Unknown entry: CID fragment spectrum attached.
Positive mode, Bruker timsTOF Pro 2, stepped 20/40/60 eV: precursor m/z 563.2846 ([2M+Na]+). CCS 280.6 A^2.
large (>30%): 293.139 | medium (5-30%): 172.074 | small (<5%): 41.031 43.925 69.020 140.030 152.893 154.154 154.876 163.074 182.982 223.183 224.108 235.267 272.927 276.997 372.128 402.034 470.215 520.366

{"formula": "C15H18N4O", "smiles": "Oc1ccc(CN2CCN(c3cccnn3)CC2)cc1"}
